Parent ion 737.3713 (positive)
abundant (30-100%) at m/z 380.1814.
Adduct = [2M+Na]+
Formula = C17H23N7O2
Fragments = 380.1814 C17H23N7NaO2+
Instrument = Bruker timsTOF Pro 2
Collision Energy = 20 eV
Ccs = 261.5
